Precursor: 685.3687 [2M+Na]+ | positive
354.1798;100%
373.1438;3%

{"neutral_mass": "331.1896", "formula": "C18H25N3O3", "instrument": "Bruker timsTOF Pro 2", "collision_energy": "20 eV", "ccs": "262.3"}
